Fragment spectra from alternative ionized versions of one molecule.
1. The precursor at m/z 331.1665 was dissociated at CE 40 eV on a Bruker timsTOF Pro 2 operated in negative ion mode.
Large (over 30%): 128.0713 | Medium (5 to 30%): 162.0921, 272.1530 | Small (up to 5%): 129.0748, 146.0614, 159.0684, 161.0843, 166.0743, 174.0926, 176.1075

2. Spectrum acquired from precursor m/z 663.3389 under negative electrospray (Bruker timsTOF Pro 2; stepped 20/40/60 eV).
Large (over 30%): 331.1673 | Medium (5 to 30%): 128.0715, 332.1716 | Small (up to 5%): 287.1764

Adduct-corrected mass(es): 332.1738 from 331.1665 as [M-H]-; 332.1731 from 663.3389 as [2M-H]-.
Formula: C18H24N2O4
Fragments: from the [2M-H]- precursor, 331.1673 C18H23N2O4-, 128.0715 C6H10NO2-
Smiles: CCc1ccccc1C(=O)N(C)CC(=O)N1CCC(C(=O)O)CC1
